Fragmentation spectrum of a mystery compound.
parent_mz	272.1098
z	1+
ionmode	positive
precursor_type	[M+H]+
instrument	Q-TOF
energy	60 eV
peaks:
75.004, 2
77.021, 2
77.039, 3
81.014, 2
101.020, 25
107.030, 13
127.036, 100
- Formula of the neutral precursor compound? C13H15F2NO3
- Which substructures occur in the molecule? carboxylic acid; amide; benzene ring; aryl fluoride
- Top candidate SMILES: CCC(=O)N(CCC(=O)O)Cc1ccc(F)c(F)c1
- What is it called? 3-{N-[(3,4-difluorophenyl)methyl]propanamido}propanoic acid
